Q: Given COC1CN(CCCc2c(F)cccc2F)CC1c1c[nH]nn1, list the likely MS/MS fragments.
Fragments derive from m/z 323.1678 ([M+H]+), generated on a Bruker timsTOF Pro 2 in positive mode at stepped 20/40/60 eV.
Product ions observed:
intense: 127.036,323.169 | moderate: 80.051,108.069,151.099,263.136,291.142 | faint: 82.066,92.050,101.020,107.061,112.076,137.083,234.110
